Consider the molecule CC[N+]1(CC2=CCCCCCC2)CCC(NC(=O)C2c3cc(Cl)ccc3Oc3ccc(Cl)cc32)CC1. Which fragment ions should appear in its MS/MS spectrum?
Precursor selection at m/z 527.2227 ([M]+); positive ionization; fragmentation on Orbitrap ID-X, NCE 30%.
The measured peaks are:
strong (>30%): 405.113 110.096 81.069
medium (5-30%): 403.097 123.116 112.112 67.054
weak (<5%): 527.221 248.987 79.054
